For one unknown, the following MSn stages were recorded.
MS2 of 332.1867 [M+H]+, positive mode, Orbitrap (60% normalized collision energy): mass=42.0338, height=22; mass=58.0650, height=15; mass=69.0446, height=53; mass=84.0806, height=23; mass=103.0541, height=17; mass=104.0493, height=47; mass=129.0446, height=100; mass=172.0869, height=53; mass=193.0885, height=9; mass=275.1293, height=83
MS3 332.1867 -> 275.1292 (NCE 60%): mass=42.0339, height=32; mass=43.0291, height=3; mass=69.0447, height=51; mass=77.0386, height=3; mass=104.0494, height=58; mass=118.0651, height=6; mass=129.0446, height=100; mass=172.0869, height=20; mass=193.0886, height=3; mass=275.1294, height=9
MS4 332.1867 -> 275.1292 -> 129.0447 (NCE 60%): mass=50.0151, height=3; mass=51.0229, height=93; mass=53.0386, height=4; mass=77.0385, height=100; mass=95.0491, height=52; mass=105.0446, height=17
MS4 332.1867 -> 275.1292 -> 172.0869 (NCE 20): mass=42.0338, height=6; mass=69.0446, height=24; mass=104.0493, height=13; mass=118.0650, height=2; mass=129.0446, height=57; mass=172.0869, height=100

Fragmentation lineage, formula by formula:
C20H22N5+ -(C3H7N)-> C17H15N4+
- Elemental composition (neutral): C20H21N5
- Give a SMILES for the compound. CN1CCN(c2nnc(-c3ccccc3)c(-c3ccccc3)n2)CC1
